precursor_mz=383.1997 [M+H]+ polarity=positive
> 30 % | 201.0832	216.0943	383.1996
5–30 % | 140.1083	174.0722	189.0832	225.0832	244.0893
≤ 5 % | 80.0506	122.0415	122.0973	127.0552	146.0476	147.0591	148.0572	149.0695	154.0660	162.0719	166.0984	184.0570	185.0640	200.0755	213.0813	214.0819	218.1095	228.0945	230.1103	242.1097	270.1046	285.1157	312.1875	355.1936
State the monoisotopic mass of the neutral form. 382.1917. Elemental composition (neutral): C20H23FN6O. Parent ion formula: C20H24FN6O+. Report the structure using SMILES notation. CC(C)CCn1cc(C(=O)N2CCc3c(ncn3-c3ccc(F)cc3)C2)nn1. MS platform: Bruker timsTOF Pro 2. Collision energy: stepped 20/40/60 eV. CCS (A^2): 204.3.
